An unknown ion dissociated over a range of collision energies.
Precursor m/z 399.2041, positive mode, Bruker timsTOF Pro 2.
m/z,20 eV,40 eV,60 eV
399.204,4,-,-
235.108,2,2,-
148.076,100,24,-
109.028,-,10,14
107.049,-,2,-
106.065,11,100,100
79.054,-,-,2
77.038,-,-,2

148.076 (C9H10NO+) rules the low-energy spectrum, and 106.065 (C7H8N+) rules the high-energy one.
Adduct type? [M+H]+. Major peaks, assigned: 148.076 C9H10NO+; 109.028 C6H5O2+; 106.065 C7H8N+. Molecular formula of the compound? C21H26N4O4. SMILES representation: CC(=O)Nc1ccc(CNC(=O)N2CCC(NC(=O)c3ccoc3C)CC2)cc1.
